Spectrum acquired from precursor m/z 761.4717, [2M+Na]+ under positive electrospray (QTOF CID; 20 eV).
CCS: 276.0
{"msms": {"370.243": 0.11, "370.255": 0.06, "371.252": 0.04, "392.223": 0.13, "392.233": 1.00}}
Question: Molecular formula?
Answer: C22H31N3O2
